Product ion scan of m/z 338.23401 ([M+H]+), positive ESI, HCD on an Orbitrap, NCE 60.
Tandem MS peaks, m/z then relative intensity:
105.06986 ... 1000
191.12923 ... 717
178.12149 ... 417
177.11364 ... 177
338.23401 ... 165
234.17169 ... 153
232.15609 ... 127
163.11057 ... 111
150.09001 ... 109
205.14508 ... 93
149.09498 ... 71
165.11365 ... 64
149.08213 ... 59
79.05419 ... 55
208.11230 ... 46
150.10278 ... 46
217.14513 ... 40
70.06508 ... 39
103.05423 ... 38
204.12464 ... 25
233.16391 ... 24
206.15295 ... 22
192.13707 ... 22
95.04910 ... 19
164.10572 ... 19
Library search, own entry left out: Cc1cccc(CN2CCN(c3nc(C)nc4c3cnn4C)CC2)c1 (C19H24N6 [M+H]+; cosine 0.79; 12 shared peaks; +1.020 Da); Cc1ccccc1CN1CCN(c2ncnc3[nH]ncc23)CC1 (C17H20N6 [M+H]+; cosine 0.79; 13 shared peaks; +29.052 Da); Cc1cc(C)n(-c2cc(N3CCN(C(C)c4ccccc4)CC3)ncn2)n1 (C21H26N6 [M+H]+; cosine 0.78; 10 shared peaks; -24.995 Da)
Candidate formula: C20H27N5
Structure, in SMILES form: CC(c1ccccc1)N1CCN(c2cc(N3CCCC3)ncn2)CC1
